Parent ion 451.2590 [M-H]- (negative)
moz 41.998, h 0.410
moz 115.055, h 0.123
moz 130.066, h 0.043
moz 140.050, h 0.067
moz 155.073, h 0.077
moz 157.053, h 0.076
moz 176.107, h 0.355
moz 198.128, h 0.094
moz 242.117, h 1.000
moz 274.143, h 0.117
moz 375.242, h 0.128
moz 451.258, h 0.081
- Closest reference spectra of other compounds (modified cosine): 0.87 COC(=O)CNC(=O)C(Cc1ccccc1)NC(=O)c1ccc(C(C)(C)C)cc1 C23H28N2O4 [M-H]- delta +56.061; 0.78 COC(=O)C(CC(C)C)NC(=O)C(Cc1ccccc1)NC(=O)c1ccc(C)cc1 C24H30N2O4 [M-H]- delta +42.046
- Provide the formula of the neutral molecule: C27H36N2O4
- Resolved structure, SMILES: COC(=O)C(CC(C)C)NC(=O)C(Cc1ccccc1)NC(=O)c1ccc(C(C)(C)C)cc1
- Which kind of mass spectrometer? Orbitrap ID-X, MSn scans merged into one pseudo-MS2
- Collision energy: NCE 20/30/40/60 merged
